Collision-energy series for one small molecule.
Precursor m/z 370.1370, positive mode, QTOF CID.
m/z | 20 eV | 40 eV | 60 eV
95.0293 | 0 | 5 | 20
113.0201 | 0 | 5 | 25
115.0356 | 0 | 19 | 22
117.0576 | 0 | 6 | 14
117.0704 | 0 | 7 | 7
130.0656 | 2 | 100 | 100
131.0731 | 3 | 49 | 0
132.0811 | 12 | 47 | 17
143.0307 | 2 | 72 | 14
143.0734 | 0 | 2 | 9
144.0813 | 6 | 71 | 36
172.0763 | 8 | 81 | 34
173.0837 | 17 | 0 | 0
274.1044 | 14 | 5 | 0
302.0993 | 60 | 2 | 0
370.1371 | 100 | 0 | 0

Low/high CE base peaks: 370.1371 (C20H18F2N3O2+) / 130.0656 (C9H8N+).
{"adduct": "[M+H]+", "fragments": "302.0993 C17H14F2NO2+, 274.1044 C16H14F2NO+, 173.0837 C11H11NO+, 144.0813 C10H10N+, 143.0307 C7H5F2O+, 132.0811 C9H10N+, 131.0731 C9H9N+, 130.0656 C9H8N+", "formula": "C20H17F2N3O2", "smiles": "O=C(COc1ccc(F)cc1F)N1CC(n2cccn2)Cc2ccccc21"}
